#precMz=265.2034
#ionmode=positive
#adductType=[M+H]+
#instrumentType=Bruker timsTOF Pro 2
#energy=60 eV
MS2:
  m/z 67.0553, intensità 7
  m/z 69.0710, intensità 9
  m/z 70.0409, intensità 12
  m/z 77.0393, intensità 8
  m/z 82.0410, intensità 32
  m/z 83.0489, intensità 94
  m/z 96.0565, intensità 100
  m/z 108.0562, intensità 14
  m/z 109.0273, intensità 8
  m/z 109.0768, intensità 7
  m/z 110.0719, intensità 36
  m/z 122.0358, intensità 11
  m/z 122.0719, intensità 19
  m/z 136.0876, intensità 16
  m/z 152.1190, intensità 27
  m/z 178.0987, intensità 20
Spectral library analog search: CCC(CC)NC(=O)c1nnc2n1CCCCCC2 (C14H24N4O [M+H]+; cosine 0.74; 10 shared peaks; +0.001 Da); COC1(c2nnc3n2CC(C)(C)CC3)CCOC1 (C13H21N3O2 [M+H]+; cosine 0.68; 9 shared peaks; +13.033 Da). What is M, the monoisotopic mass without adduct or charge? 264.1950. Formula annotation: C14H24N4O. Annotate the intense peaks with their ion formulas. 178.0987 C9H12N3O+, 152.1190 C8H14N3+, 136.0876 C7H10N3+, 122.0719 C6H8N3+, 110.0719 C5H8N3+, 96.0565 C4H6N3+, 83.0489 C5H7O+, 82.0410 C3H4N3+. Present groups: amide. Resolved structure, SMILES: CCC(CC)NC(=O)c1nnc2n1CC(C)(C)CC2. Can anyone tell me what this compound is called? 6,6-dimethyl-N-(pentan-3-yl)-5H,6H,7H,8H-[1,2,4]triazolo[4,3-a]pyridine-3-carboxamide.
